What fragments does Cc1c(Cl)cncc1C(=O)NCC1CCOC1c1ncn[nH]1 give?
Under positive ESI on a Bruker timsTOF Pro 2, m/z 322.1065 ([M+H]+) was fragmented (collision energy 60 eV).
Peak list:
72.9845 9, 78.0345 7, 82.0403 4, 83.0492 4, 90.0345 19, 91.0422 16, 95.0611 4, 96.0558 2, 99.0002 40, 107.0483 3, 120.0563 3, 122.0719 18, 126.0111 100, 134.0717 3, 152.0821 3, 154.0060 16
Collision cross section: 173.9
